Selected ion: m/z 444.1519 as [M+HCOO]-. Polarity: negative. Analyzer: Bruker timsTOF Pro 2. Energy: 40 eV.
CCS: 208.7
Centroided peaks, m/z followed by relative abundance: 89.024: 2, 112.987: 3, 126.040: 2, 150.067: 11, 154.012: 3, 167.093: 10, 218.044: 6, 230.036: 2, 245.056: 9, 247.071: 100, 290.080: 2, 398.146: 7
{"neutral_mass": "399.1529", "precursor_ion": "C21H23FN5O3S-", "fragments": "247.071 C13H12FN2S-, 167.093 C7H11N4O-, 150.067 C7H8N3O-", "formula": "C20H22FN5OS", "rdbe": "12", "groups": "urea, benzene ring, imidazole, thiazole, aryl fluoride", "smiles": "CC(NC(=O)NC1CCCc2nc(-c3ccc(F)cc3)sc21)c1nccn1C"}
